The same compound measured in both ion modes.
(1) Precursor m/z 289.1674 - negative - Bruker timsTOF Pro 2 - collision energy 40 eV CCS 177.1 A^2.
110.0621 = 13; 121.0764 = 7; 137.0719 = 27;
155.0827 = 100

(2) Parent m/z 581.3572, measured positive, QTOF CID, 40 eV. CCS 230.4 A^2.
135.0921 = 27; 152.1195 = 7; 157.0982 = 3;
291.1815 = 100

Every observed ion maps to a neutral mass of 290.1747 from 289.1674 as [M-H]-; 290.1750 from 581.3572 as [2M+H]+.
Formula: C15H22N4O2
Fragments: from the [2M+H]+ precursor, 291.1815 C15H23N4O2+; 152.1195 C8H14N3+; 135.0921 C8H11N2+
Smiles: CC1CC(=O)NC(C(=O)NCc2[nH]nc3c2CCCC3)C1
